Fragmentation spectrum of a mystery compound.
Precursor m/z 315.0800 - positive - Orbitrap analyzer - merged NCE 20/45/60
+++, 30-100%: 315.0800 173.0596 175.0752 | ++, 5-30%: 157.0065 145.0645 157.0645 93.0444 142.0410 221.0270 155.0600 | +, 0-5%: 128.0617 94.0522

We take [M+H]+, so the intact neutral weighs 315.0800 - 1.0073 = 314.0727 Da.
Within 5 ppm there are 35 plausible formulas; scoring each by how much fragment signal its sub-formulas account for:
C8H16ClFN6O2S -0.2 ppm, 100%
C16H14N2O3S +0.7 ppm, 100%
C9H20ClN4O2PS -1.9 ppm, 100%
C13H15FN2O4S -3.0 ppm, 100%
Result: C16H14N2O3S (+0.7 ppm, RDBE 11). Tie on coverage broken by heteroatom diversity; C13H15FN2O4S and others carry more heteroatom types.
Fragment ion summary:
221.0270 C11H9O3S+, loss of C5H6N2
157.0645 C11H9O+, loss of C5H6N2O2S
157.0065 C5H5N2O2S+, loss of C11H10O
145.0645 C10H9O+, loss of C6H6N2O2S
142.0410 C10H6O+, loss of C6H9N2O2S
128.0617 C10H8+, loss of C6H7N2O3S
93.0444 C5H5N2+, loss of C11H10O3S
Interpreted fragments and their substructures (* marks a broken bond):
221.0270 *S(=O)(=O)c1ccc(OC)c2ccccc12
157.0645 *c1ccc(OC)c2ccccc12
157.0065 *S(=O)(=O)Nc1ccncc1
145.0645 *Oc1ccc(*)c2ccccc12
Annotation: c1(NS(=O)(=O)c2ccc(OC)c3ccccc23)ccncc1, C16H14N2O3S
